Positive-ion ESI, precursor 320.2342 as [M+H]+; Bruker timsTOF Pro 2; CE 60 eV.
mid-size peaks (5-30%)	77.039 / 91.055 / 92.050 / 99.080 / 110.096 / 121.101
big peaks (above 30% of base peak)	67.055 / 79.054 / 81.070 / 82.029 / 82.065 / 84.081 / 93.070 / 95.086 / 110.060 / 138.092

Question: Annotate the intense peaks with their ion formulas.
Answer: 138.092 C8H12NO+, 110.060 C6H8NO+, 84.081 C5H10N+, 81.070 C6H9+, 79.054 C6H7+
Question: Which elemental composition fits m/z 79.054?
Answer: C6H7+
Question: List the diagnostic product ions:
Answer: 84.081 = tetrahydropyridinium (piperidine type)
Question: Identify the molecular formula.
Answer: C18H29N3O2
Question: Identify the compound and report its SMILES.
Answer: O=C(CCn1ccnc1)N1CCCCC1CC1(O)CCCCC1
